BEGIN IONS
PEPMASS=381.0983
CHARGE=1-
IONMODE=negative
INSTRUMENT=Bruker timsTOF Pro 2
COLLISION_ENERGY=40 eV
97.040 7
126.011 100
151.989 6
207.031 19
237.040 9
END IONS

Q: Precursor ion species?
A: [M+HCOO]-
Q: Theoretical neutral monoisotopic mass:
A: 336.0989
Q: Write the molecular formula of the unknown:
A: C15H17ClN4O3
Q: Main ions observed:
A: 151.989 C7H3ClNO-; 126.011 C6H5ClN-; 97.040 C4H5N2O-
Q: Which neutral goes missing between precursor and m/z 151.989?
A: C9H15N3O4
Q: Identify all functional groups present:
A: amide; pyridine; pyrazole; aryl chloride
Q: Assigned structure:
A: Cn1cc(OC2COCC2NC(=O)Cc2ccncc2Cl)cn1
